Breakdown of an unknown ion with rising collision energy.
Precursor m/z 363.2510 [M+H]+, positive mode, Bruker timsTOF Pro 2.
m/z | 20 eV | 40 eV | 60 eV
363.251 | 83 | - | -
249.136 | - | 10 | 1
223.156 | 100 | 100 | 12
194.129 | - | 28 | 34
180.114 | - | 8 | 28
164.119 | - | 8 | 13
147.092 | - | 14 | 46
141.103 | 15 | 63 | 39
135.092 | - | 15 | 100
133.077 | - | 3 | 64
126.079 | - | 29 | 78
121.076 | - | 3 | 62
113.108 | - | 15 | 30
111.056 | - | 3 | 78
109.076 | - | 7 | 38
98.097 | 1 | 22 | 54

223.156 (C11H19N4O+) dominates at low energy and 135.092 (C8H11N2+) at high energy.
Neutral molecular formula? C18H30N6O2. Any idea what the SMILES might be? n1cc(C2CN(C(=O)NCC3(N(C)C)CC3)CC2CNC(C)=O)n(C)c1.
